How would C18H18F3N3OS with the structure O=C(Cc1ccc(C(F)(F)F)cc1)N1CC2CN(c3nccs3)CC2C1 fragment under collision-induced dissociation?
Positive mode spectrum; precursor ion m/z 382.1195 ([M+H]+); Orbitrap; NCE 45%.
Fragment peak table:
mass=167.030;height=100 mass=196.091;height=81 mass=159.042;height=30 mass=382.120;height=16 mass=44.050;height=9 mass=86.006;height=9 mass=362.113;height=8 mass=214.084;height=7
